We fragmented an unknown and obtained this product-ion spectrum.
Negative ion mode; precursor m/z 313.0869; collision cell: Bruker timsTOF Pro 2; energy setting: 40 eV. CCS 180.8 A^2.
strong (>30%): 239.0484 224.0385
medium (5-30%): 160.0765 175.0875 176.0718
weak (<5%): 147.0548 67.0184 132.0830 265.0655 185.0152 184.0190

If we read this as [M-H]-, the neutral should be 313.0869 + 1.0073 = 314.0942 Da.
Mass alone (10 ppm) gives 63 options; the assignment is C13H18N2O5S, error +1.7 ppm, RDBE 6.
Major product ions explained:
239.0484 C10H11N2O3S-, loss of C3H6O2
224.0385 C10H10NO3S-, loss of C3H7NO2
160.0765 C10H10NO-, loss of C3H7NO4S
Candidate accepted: O=C1CCCN1c1ccc(S(=O)(=O)NC(CO)CO)cc1, C13H18N2O5S.
